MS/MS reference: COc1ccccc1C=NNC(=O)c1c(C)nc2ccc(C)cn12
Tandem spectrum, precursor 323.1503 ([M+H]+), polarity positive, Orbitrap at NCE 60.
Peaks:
strong (>30%): 110.0598 147.0914
medium (5-30%): 93.0571 133.0758 145.0758 146.0836 172.0868 188.0817
weak (<5%): 65.0384 92.0492 132.0680 160.0867 161.0948 173.0711 189.0894 190.0973
